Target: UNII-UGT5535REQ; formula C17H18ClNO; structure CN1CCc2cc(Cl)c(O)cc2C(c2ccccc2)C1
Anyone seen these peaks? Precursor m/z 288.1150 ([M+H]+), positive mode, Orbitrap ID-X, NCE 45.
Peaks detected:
productMz = [44.050,57.070,58.065,88.076,91.054,105.070,115.054,129.070,134.096,141.010,143.049,144.057,153.010,155.026,179.026,196.053,221.097,222.104,288.116]
I = [0.46,0.02,0.05,0.03,1.00,0.16,0.03,0.08,0.05,0.11,0.03,0.08,0.02,0.15,0.18,0.07,0.03,0.09,0.07]
